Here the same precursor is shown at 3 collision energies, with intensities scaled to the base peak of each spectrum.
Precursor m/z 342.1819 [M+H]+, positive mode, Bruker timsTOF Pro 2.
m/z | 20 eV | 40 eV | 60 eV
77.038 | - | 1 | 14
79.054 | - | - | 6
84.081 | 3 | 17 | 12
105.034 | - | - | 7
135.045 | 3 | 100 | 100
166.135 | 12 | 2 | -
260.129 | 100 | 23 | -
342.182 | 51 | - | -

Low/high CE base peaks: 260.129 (C15H18NO3+) / 135.045 (C8H7O2+).
- Anyone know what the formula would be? C19H23N3O3
- Report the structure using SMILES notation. Cc1cnn(CC2CCCN2C(=O)CCc2ccc3c(c2)OCO3)c1
